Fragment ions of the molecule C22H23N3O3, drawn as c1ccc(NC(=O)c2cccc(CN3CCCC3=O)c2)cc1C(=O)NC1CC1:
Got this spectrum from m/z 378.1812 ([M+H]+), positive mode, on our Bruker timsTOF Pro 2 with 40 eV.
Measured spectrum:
321.124 10
293.128 3
238.087 100
236.071 9
224.071 3
210.092 39
208.077 7
202.087 25
200.071 95
192.081 13
182.096 5
180.081 3
172.076 4
144.082 2
119.050 53
91.055 4
Collision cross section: 188.7
